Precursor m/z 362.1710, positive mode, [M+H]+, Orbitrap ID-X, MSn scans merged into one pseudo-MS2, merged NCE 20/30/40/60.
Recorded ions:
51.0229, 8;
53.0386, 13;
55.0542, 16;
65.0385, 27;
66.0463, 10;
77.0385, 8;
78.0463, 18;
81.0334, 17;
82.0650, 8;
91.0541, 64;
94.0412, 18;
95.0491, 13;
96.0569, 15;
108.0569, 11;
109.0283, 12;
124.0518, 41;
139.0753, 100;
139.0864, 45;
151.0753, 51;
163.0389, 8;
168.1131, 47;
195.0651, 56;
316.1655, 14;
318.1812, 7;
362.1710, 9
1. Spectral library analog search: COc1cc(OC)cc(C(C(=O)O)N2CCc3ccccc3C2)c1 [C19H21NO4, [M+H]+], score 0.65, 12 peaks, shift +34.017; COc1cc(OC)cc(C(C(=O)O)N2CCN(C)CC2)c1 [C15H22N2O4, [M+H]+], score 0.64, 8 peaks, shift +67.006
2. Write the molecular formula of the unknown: C18H23N3O5
3. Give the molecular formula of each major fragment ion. 195.0651 C10H11O4+; 139.0753 C8H11O2+; 91.0541 C7H7+
4. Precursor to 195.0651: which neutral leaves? C8H13N3O
5. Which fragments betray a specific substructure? 91.0541 = benzyl/tropylium
6. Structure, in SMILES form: COc1cc(OC)cc(C(C(=O)O)N2CCCC(c3nc(C)no3)C2)c1
